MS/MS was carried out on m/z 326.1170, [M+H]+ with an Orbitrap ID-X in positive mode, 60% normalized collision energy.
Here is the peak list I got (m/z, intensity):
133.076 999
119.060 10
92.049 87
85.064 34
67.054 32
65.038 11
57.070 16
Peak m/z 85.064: C5H9O+. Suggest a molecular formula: C14H19N3O4S. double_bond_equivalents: 7. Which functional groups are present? amide, aniline nitrogen, sulfonamide, benzene ring. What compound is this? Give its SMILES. CN1c2ccccc2N(CC(=O)NCC2CCCO2)S1(=O)=O.
